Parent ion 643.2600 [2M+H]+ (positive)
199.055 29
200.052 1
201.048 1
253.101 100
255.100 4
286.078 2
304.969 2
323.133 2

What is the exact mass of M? 321.1259. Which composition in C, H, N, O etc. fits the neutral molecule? C14H19N5O2S. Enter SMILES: CS(=O)(=O)c1ccc(N2CCCC(n3ccnn3)CC2)nc1. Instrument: Bruker timsTOF Pro 2. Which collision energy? 60 eV. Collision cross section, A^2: 229.0.
